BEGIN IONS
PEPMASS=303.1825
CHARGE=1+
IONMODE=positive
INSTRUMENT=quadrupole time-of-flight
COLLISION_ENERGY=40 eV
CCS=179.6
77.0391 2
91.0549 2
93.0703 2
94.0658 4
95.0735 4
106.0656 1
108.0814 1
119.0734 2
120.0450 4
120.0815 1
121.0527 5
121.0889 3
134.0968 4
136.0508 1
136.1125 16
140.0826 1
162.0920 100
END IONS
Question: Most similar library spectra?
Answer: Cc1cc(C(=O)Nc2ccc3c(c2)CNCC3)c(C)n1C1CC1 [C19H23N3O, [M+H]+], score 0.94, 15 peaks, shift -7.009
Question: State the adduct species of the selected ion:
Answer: [M+H]+
Question: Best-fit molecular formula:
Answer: C16H22N4O2
Question: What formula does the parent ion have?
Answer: C16H23N4O2+
Question: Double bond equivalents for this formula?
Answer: 8
Question: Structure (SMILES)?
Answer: COCCn1cc(NC(=O)c2cc(C)n(C3CC3)c2C)cn1
